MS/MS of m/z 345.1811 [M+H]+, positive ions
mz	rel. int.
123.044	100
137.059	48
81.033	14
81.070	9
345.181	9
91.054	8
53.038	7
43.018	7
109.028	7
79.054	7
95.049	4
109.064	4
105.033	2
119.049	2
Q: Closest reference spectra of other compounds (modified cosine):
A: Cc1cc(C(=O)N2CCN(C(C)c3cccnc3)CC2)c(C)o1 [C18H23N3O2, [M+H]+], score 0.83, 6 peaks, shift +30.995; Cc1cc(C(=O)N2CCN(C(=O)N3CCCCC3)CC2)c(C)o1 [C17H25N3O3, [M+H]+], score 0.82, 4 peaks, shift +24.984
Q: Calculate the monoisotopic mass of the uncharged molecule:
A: 344.1736
Q: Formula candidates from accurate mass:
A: C19H24N2O4 (+0.6 ppm), C12H24N8O2S (-1.4 ppm), C16H25FN2O5 (-2.7 ppm), C18H29ClO4 (-4.7 ppm); 26 CHNOPSFCl formulas within 5 ppm
Q: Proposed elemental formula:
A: C19H24N2O4
Q: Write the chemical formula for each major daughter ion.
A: 137.059 C8H9O2+; 123.044 C7H7O2+; 81.033 C5H5O+
Q: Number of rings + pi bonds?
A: 9
Q: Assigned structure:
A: CCCc1occc1C(=O)N1CCN(C(=O)c2cc(C)oc2C)CC1
Q: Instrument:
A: Orbitrap ID-X
Q: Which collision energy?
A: NCE 15/20/30/60 merged
